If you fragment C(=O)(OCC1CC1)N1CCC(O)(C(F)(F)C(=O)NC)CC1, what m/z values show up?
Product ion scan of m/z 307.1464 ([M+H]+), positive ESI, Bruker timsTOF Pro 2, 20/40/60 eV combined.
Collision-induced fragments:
strong (>30%): 162.073 [C7H10F2NO+] 191.100 [C8H13F2N2O+] 209.110 [C8H15F2N2O2+]
medium (5-30%): 105.052 [C5H7F2+] 132.063 [C6H8F2N+] 140.051 [C4H8F2NO2+] 148.058 [C6H8F2NO+] 160.057 [C7H8F2NO+] 235.089 [C9H13F2N2O3+] 245.147 [C12H19F2N2O+] 263.157 [C12H21F2N2O2+] 307.147 [C13H21F2N2O4+]
CCS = 167.9
